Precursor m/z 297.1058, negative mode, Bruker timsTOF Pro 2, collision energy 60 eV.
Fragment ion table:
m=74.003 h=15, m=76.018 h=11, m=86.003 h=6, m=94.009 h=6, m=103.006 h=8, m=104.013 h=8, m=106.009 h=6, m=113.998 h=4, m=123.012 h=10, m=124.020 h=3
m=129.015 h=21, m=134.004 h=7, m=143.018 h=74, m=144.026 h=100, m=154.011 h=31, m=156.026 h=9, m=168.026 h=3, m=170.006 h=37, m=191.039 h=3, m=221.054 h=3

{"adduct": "[M-H]-", "formula": "C14H16F2N2O3", "smiles": "CC(=O)N1CCC(C)(C(=O)Nc2cc(F)cc(F)c2O)C1"}
